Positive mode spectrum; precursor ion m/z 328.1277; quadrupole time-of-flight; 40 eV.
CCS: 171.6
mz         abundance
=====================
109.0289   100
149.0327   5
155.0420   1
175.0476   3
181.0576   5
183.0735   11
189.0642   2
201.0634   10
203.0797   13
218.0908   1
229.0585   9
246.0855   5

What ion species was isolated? [M+H]+. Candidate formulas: C15H16F3N3O2 (+2.9 ppm), C17H17N3O4 (-4.5 ppm), C10H17ClF3N7 (+5.6 ppm), C18H13N7 (-8.6 ppm); 52 CHNOPSFCl formulas within 10 ppm. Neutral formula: C15H16F3N3O2. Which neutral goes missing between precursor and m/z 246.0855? C5H6O. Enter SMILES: Cc1ccc(C(=O)N2CCCC(c3cc(C(F)(F)F)[nH]n3)C2)o1. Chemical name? 1-(5-methylfuran-2-carbonyl)-3-[5-(trifluoromethyl)-1H-pyrazol-3-yl]piperidine.
